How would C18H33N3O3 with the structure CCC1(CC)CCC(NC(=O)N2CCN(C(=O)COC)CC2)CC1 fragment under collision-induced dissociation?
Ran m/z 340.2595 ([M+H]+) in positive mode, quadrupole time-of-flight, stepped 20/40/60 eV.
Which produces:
peaks:
  159.1137: 100  # C7H15N2O2+
  116.0711: 12  # C5H10NO2+
  99.0921: 12  # C5H11N2+
  125.0715: 12  # C6H9N2O+
  340.2594: 6  # C18H34N3O3+
  185.0926: 5  # C8H13N2O3+
  202.1192: 5  # C8H16N3O3+
  87.0918: 4  # C4H11N2+
Ion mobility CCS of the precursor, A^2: 187.8
